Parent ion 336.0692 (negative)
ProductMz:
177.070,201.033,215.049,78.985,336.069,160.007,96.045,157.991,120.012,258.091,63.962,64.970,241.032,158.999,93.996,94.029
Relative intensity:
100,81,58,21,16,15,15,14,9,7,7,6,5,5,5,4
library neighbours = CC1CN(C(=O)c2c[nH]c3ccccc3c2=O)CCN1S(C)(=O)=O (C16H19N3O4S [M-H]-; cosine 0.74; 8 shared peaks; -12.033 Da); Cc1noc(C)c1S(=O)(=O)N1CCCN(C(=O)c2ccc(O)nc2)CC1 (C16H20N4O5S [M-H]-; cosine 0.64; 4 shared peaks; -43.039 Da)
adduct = [M-H]-
formula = C11H19N3O5S2
smiles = O=S(C)(=O)N1CCN(S(=O)(=O)Cc2cc(C)no2)CC1C
instrument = Orbitrap ID-X
collision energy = NCE 30
